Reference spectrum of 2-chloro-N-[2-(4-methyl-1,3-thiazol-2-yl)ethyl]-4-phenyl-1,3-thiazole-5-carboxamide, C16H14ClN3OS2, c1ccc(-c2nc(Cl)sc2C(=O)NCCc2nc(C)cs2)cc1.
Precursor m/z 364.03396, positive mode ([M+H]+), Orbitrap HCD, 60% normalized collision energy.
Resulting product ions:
idx	mass	I (%)	annotation
1	44.97942	3
2	73.01062	12
3	89.03863	2
4	126.03722	100	C6H8NS+
5	133.01073	15
6	150.01064	5
7	159.01388	11	C9H5NS+
8	161.00568	24
9	166.97188	3
10	186.00105	4	C10H4NOS+
11	187.00873	2
12	193.98271	9	C9H5ClNS+
13	221.97774	47	C10H5ClNOS+
